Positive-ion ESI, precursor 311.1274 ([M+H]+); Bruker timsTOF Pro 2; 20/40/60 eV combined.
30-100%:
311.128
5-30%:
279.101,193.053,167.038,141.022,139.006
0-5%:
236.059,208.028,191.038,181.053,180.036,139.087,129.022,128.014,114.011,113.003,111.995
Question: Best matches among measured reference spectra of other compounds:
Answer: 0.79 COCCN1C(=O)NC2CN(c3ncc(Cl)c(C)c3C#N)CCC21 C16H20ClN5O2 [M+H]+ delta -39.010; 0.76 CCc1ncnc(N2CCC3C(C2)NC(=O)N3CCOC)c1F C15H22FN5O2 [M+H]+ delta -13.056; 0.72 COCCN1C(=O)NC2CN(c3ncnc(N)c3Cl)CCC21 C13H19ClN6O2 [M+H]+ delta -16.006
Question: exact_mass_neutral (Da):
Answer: 310.1197
Question: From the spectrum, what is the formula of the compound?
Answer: C14H19ClN4O2
Question: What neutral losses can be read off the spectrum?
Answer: CH4O (methanol) to 279.101
Question: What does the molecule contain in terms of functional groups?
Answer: methoxy, urea, pyridine, piperidine, aryl chloride
Question: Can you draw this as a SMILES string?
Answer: COCCN1C(=O)NC2CN(c3ccncc3Cl)CCC21
